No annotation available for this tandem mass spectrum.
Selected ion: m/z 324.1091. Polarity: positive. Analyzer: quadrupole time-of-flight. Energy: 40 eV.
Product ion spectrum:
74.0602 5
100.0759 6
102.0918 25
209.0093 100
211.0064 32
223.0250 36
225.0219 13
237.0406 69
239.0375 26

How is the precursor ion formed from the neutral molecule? [M+H]+
Assigned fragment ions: 237.0406 C9H9ClF3N2+, 223.0250 C8H7ClF3N2+, 209.0093 C7H5ClF3N2+, 102.0918 C5H12NO+, 100.0759 C5H10NO+
Determine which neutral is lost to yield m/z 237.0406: C4H9NO
Empirical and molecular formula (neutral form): C13H17ClF3N3O
DBE: 5
Groups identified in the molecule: alcohol; tertiary amine; pyridine; trifluoromethyl; aryl chloride
SMILES: OCCN1CCCN(c2ncc(C(F)(F)F)cc2Cl)CC1
